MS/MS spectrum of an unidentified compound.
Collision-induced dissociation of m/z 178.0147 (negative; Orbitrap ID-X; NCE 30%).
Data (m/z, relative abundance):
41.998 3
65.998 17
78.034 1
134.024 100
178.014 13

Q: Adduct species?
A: [M-H]-
Q: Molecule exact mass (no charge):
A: 179.0219
Q: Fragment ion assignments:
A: 134.024 C7H4NO2-; 41.998 CNO-
Q: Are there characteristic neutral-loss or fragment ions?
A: 41.998 = cyanate
Q: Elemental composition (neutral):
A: C8H5NO4
Q: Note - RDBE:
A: 7
Q: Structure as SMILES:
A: O=C(O)c1ccc2[nH]c(=O)oc2c1
